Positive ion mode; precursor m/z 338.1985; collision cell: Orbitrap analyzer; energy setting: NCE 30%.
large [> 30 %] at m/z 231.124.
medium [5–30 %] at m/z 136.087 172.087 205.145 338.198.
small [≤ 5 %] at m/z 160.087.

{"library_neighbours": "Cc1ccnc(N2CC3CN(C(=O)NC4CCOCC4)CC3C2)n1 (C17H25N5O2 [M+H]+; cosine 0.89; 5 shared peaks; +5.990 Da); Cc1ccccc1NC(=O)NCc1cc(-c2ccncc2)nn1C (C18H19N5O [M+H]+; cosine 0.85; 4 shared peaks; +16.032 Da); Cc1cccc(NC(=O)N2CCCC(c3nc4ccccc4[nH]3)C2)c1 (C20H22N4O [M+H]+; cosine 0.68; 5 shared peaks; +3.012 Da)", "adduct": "[M+H]+", "formula": "C19H23N5O", "smiles": "Cc1ccnc(N2CC3CN(C(=O)Nc4ccccc4C)CC3C2)n1"}
